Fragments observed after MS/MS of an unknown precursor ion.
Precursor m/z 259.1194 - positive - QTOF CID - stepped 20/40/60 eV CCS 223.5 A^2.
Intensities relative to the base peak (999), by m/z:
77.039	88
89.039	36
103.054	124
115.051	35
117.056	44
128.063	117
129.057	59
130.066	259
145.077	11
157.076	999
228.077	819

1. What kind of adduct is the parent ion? [M+H]+
2. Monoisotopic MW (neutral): 258.1117
3. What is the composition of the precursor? C13H15N4O2+
4. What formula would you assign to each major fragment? 228.077 C12H10N3O2+, 157.076 C10H9N2+, 77.039 C6H5+
5. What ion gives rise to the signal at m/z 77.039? C6H5+
6. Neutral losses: CH5N (methylamine) to 228.077
7. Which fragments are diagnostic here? 77.039 = phenyl
8. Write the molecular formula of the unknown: C13H14N4O2
9. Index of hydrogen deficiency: 9
10. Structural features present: amide; urea; benzene ring; pyrazole
11. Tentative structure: n1cc(-c2ccccc2)cn1CC(=O)NC(=O)NC
